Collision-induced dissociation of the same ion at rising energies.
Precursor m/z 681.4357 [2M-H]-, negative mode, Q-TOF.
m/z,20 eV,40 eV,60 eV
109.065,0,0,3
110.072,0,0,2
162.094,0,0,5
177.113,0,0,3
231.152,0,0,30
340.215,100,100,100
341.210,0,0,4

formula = C19H27N5O
smiles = CCc1nc(CN2CCN(C(=O)c3ccc(C(C)C)cc3)CC2)n[nH]1
